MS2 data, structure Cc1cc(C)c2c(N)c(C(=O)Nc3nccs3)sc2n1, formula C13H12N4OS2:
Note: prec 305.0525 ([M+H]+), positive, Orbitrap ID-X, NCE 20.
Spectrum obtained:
205.0432 : 100.0; 179.0639 : 49.4; 305.0529 : 25.7; 126.9960 : 8.9; 101.0167 : 4.6
